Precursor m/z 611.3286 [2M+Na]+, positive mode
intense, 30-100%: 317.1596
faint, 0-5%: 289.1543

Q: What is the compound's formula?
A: C14H22N4O3
Q: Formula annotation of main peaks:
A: 317.1596 C14H22N4NaO3+
Q: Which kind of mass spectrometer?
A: Bruker timsTOF Pro 2
Q: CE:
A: 60 eV
Q: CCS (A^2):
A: 234.5
